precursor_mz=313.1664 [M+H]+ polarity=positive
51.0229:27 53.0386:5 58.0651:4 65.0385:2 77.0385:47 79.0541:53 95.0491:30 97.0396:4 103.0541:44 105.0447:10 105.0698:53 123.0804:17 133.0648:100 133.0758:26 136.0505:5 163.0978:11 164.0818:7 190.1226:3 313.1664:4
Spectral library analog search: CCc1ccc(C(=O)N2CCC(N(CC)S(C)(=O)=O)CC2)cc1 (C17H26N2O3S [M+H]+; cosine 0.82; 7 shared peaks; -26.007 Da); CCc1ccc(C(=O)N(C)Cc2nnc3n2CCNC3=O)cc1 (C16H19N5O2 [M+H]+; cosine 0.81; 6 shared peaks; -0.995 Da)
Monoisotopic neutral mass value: 312.1586
Give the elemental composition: C17H20N4O2
Product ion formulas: 163.0978 C8H11N4+; 133.0648 C9H9O+; 105.0698 C8H9+; 103.0541 C8H7+; 77.0385 C6H5+
Anyone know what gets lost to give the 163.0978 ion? C9H10O2
Do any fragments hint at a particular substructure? 77.0385 = phenyl
Output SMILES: Cc1ccc(C(=O)NCCCNC(=O)c2cnccn2)cc1C
Instrument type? Orbitrap ID-X, MSn scans merged into one pseudo-MS2
Which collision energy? stepped or merged NCE 20/30/40/60
